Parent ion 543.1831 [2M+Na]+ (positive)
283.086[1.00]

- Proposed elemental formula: C14H13FN2O2
- Identify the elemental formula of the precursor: C28H26F2N4NaO4+
- Instrument: Bruker timsTOF Pro 2
- Which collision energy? 20 eV
- Collision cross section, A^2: 216.7
